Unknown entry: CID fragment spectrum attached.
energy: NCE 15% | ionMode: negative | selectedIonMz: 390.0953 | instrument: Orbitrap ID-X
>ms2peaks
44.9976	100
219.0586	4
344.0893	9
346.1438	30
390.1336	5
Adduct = [M+HCOO]-
Formula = C17H19N3OS2
Smiles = Cc1csc(CCNC(=O)CC(c2ccsc2)n2cccc2)n1
Name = EiM08-39271
